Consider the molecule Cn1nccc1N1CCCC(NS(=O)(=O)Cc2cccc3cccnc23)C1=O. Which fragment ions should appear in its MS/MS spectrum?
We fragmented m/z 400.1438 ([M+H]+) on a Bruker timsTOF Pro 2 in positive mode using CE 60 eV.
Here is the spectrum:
142.066 100
115.055 5
141.058 5
116.051 2
